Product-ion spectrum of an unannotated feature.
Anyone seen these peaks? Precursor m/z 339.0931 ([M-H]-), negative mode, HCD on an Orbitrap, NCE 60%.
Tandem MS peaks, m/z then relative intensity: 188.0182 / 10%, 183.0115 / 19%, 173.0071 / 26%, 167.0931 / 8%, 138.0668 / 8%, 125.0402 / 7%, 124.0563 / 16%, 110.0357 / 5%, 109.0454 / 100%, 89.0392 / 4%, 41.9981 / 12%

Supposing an [M-H]- ion, M works out to 339.0931 + 1.0073 = 340.1004 Da.
With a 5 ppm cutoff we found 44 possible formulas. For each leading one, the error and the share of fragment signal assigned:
C14H17FN4O3S -0.5 ppm, 100%
C12H11F3N8O -1.2 ppm, 88%
C9H18ClFN8OS +2.0 ppm, 100%
C11H15F3N4O5 +2.7 ppm, 97%
C11H18F2N4O4S -3.8 ppm, 84%
Tie-break: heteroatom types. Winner C14H17FN4O3S (-0.5 ppm, RDBE 8); runner-up C9H18ClFN8OS needs more element kinds.
Assign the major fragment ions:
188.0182 C7H7FNO2S-, loss of C7H9N3O
167.0931 C7H11N4O-, loss of C7H5FO2S
138.0668 C6H8N3O-, loss of C8H8FNO2S
110.0357 C4H4N3O-, loss of C10H12FNO2S
109.0454 C7H6F-, loss of C7H10N4O3S
89.0392 C7H5-, loss of C7H11FN4O3S
41.9981 CNO-, loss of C13H16FN3O2S; cyanate
Bond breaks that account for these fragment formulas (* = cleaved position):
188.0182 *N(*)S(=O)(=O)c1cc(C)cc(F)c1
167.0931 *N1CCCC(c2n[nH]c(=O)[nH]2)C1
109.0454 *c1cc(C)cc(F)c1
89.0392 *c1cc(*)cc(C)c1
Candidate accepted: Cc1cc(F)cc(S(=O)(=O)N2CCCC(c3n[nH]c(=O)[nH]3)C2)c1, C14H17FN4O3S.
